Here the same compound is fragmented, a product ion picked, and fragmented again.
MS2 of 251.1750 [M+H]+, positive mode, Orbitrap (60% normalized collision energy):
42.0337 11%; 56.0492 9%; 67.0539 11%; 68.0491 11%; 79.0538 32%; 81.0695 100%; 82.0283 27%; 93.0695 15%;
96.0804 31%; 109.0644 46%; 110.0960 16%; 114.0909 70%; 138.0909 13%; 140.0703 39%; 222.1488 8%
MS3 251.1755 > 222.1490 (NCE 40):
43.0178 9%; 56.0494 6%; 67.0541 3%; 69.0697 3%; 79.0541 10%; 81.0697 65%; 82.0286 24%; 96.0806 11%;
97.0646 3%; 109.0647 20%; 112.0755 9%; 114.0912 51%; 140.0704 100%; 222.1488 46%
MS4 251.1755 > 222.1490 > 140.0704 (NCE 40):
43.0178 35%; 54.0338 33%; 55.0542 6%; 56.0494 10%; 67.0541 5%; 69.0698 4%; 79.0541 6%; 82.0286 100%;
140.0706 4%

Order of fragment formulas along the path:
C14H23N2O2+ -(CH3N)-> C13H20NO2+ -(C6H10)-> C7H10NO2+
1. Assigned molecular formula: C14H22N2O2
2. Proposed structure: O=C(C1CC12CCNCC2)N1CC2CCC(C1)O2
